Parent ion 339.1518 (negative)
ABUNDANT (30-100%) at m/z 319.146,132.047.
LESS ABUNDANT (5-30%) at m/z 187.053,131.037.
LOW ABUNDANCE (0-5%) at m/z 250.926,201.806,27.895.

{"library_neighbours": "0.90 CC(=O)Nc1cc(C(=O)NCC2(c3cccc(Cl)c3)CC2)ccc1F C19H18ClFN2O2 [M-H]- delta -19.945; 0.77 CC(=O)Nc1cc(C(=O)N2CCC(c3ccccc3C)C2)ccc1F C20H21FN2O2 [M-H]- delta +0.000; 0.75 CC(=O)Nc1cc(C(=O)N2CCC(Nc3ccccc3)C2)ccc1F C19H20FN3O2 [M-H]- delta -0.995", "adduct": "[M-H]-", "formula": "C20H21FN2O2", "neutral_losses": "FH (hydrogen fluoride) to 319.146", "groups": "amide, benzene ring, aryl fluoride", "smiles": "c1c(C(=O)NCC2(c3ccccc3C)CC2)ccc(F)c1NC(C)=O", "name": "3-acetamido-4-fluoro-N-{[1-(2-methylphenyl)cyclopropyl]methyl}benzamide", "instrument": "Bruker timsTOF Pro 2", "collision_energy": "40 eV", "ccs": "194.2"}
